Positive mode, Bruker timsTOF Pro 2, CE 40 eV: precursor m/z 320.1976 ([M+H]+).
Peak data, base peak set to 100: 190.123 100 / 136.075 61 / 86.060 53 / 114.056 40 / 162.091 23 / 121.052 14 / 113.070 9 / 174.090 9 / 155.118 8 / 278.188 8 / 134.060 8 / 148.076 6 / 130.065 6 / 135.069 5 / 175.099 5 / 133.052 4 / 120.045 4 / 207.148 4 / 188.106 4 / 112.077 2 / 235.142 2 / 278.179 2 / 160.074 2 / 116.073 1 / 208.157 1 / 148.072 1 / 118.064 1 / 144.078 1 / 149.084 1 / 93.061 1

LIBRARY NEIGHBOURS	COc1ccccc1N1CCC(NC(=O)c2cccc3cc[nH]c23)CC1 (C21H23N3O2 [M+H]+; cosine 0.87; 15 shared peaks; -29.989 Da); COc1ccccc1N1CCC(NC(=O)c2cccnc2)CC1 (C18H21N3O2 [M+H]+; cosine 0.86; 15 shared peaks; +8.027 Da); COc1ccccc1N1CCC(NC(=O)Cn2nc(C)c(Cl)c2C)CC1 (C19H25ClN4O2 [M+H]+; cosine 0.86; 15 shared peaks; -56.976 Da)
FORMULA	C17H25N3O3
GROUPS	amide; methoxy; aniline nitrogen; benzene ring; piperidine
SMILES	COc1ccccc1N1CCC(NC(=O)CN(C)C(C)=O)CC1
